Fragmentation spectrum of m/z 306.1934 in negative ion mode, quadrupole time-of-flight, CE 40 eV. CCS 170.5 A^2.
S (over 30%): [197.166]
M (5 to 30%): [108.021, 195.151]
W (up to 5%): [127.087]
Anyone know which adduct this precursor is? [M-H]-. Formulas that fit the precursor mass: C15H25N5O2 (-0.5 ppm), C10H26ClN9 (+2.3 ppm), C14H29NO6 (+3.9 ppm); 9 CHNOPSFCl formulas within 10 ppm. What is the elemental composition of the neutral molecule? C15H25N5O2. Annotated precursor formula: C15H24N5O2-. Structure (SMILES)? CC(NC(=O)C1CCN(C(=O)Nc2cn[nH]c2)CC1)C(C)C.
